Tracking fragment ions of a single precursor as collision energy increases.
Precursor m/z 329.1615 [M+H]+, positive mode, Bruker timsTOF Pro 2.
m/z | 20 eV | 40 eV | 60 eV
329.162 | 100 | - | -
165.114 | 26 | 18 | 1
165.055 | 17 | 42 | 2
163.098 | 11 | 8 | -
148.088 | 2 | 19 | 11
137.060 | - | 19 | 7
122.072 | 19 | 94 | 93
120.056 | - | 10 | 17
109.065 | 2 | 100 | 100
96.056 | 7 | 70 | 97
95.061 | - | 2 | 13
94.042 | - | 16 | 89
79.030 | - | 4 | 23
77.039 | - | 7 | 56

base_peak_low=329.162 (C17H21N4O3+); base_peak_high=109.065 (C7H9O+)
{"formula": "C17H20N4O3", "smiles": "COc1cccc(C(C(=O)O)N2CCN(c3ncccn3)CC2)c1", "name": "2-(3-methoxyphenyl)-2-[4-(pyrimidin-2-yl)piperazin-1-yl]acetic acid"}
